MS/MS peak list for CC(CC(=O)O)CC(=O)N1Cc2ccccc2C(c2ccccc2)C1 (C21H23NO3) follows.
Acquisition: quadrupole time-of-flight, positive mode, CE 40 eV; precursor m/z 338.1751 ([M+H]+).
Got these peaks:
| m/z | int | label |
| ---: | ---: | ---: |
| 91.055 | 4 | C7H7+ |
| 100.076 | 11 | C5H10NO+ |
| 115.055 | 50 | C9H7+ |
| 128.071 | 3 | C6H10NO2+ |
| 132.081 | 2 | C9H10N+ |
| 165.070 | 5 | C13H9+ |
| 178.078 | 49 | C14H10+ |
| 191.086 | 5 | C15H11+ |
| 193.102 | 100 | C15H13+ |
| 208.113 | 2 | C15H14N+ |
| 210.128 | 9 | C15H16N+ |
| 292.170 | 35 | C20H22NO+ |
CCS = 177.3
